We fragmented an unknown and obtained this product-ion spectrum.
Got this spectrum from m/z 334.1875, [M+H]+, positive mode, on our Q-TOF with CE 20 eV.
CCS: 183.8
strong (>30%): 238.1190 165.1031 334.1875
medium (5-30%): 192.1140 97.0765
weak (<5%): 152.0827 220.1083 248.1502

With [M+H]+ as the ion type, we get M = 334.1875 - 1.0073 = 333.1802.
Formula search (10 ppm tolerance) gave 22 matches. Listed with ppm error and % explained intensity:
C16H23N5O3 +0.4 ppm, 100%
C12H27F3N3O2P +2.8 ppm, 92%
C11H24ClN9O +3.0 ppm, 90%
C10H24N9O2P +3.5 ppm, 100%
C14H22F3N5O +7.7 ppm, 99%
Candidate C16H23N5O3 preferred (+0.4 ppm, RDBE 8); candidates such as C10H24N9O2P achieve the same coverage only with more heteroatom kinds.
Working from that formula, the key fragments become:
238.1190 C11H16N3O3+, loss of C5H8N2
192.1140 C10H14N3O+, loss of C6H10N2O2
165.1031 C9H13N2O+, loss of C7H11N3O2
152.0827 C7H10N3O+, loss of C9H14N2O2
97.0765 C5H9N2+, loss of C11H15N3O3
The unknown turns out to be 2-{4-[3-(3,5-dimethyl-1H-pyrazol-1-yl)butanamido]-1H-pyrazol-1-yl}-2-methylpropanoic acid; its formula is C16H23N5O3 and its SMILES is Cc1cc(C)n(C(C)CC(=O)Nc2cnn(C(C)(C)C(=O)O)c2)n1.
